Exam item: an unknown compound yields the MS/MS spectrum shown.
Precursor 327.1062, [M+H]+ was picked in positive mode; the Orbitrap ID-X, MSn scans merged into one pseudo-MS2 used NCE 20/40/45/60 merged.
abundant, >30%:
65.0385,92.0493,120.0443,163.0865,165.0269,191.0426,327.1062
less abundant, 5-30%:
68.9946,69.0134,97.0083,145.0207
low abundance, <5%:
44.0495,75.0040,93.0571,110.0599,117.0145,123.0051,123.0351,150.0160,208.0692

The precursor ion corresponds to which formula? C14H14F3N4O2+
Provide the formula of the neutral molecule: C14H13F3N4O2
Index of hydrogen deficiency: 9
Annotated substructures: amide, pyridine, trifluoromethyl
Deduced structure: O=C(Cc1cccnc1)NCCn1nc(C(F)(F)F)ccc1=O
